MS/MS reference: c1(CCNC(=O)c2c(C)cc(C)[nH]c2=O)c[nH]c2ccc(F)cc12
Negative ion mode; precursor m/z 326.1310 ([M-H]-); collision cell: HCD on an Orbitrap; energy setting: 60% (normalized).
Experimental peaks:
s 30-100%: 41.9980 [CNO-] / 122.0605 [C7H8NO-] / 147.0556 [C8H7N2O-] / 165.0661 [C8H9N2O2-] / 177.0825 [C10H10FN2-]
w 0-5%: 134.0405 [C8H5FN-]
